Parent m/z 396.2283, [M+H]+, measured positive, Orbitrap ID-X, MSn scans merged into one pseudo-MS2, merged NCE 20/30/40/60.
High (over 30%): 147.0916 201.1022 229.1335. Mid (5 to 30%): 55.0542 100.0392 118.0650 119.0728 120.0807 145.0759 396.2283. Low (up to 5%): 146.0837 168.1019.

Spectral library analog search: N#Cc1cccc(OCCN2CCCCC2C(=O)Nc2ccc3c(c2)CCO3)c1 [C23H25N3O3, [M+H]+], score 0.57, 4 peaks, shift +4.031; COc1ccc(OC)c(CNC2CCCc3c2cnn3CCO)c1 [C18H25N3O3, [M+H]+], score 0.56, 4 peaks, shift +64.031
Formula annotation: C23H29N3O3
Elemental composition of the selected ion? C23H30N3O3+
Assign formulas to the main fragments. 229.1335 C14H17N2O+, 201.1022 C12H13N2O+, 147.0916 C9H11N2+, 120.0807 C8H10N+, 55.0542 C4H7+
Annotated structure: O=C(NC1CCCC1)C1CC(=O)N(c2ccc3c(c2)CCN3C(=O)C2CCC2)C1
